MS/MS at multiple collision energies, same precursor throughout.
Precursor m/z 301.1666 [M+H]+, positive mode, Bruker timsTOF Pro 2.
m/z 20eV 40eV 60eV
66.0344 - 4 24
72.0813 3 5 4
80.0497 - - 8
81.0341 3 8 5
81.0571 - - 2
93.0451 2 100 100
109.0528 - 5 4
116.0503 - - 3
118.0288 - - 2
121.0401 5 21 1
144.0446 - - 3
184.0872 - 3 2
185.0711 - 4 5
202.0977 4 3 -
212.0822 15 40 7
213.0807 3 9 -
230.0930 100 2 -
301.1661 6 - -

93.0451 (C5H5N2+) becomes the base peak at high energy, while 230.0930 (C12H12N3O2+) holds that role at low energy.
FORMULA	C16H20N4O2
SMILES	Cc1cnc(C(=O)NCC(c2ccco2)N2CCCC2)cn1
